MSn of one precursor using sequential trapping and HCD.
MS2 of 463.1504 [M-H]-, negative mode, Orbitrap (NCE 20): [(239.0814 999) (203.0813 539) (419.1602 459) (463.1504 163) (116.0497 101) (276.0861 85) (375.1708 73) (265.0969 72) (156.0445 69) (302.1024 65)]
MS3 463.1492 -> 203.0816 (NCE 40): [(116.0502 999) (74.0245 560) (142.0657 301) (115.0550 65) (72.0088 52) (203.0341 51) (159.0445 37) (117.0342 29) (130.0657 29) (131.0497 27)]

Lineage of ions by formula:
C25H23N2O7- -(C14H12O5)-> C11H11N2O2-
formula	C25H24N2O7
name	EiM07-20344
smiles	COc1cc(OC)c2c(C)c(CC(=O)NC(Cc3c[nH]c4ccccc34)C(=O)O)c(=O)oc2c1
